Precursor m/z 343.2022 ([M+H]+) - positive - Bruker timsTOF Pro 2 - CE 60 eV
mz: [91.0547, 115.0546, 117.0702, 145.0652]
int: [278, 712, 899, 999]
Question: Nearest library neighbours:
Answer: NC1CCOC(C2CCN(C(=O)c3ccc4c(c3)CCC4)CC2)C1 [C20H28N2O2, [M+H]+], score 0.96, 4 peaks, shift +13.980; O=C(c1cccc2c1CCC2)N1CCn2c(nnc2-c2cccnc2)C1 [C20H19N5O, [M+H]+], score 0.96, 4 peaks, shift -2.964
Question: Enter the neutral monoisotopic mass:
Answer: 342.1943
Question: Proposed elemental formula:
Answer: C20H26N2O3
Question: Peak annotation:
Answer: 145.0652 C10H9O+, 117.0702 C9H9+, 115.0546 C9H7+, 91.0547 C7H7+
Question: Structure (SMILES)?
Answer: c12ccc(C(=O)N3CCCC(C(=O)N4CCOCC4)C3)cc1CCC2
